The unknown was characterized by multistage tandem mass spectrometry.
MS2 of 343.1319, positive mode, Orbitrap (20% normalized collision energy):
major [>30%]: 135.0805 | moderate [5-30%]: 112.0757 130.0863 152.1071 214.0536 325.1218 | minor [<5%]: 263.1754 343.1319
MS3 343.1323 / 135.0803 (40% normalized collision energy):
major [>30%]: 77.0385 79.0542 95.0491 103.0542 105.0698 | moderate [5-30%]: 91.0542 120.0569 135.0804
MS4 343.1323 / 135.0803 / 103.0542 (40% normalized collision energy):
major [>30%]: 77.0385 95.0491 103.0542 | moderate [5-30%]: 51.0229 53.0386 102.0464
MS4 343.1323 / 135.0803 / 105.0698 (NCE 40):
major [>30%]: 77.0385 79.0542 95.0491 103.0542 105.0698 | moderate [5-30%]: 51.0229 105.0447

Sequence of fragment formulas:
C15H23N2O5S+, minus C6H12N2O4S gives C9H11O+, minus CH4O gives C8H7+
C15H23N2O5S+, minus C6H12N2O4S gives C9H11O+, minus CH2O gives C8H9+
Fragmented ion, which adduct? [M+H]+
Deduce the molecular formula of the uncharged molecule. C15H22N2O5S
Structure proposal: COc1cccc(CCNS(=O)(=O)N2CCC(C(=O)O)CC2)c1
Q: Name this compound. 1-{[2-(3-methoxyphenyl)ethyl]sulfamoyl}piperidine-4-carboxylic acid
